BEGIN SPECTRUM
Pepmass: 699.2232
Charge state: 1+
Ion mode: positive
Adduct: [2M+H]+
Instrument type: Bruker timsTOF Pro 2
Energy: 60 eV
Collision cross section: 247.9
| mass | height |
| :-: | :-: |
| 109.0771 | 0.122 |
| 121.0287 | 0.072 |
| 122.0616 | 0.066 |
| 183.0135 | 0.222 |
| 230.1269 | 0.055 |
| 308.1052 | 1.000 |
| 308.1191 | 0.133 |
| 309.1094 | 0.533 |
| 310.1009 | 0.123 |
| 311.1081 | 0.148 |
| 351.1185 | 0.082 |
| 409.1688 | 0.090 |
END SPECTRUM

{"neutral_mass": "349.1096", "formula": "C16H19N3O4S", "groups": "amide, sulfone, benzene ring, piperidine", "smiles": "O=S(C)(=O)c1ccc(C(=O)N2CCCC(c3noc(C)n3)C2)cc1"}
